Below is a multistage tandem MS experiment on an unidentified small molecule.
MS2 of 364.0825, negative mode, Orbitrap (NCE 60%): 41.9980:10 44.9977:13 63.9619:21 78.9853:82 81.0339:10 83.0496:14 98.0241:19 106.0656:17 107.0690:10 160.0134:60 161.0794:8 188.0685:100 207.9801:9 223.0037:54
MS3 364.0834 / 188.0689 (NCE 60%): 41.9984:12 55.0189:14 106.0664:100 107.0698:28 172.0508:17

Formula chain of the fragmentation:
C15H17F3NO4S-, minus C6H8O4S gives C9H9F3N-
Anyone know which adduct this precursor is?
[M-H]-
Write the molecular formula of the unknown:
C15H18F3NO4S
What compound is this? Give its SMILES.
CS(=O)(=O)c1cc(CNC(=O)C2(O)CCCC2)cc(C(F)(F)F)c1
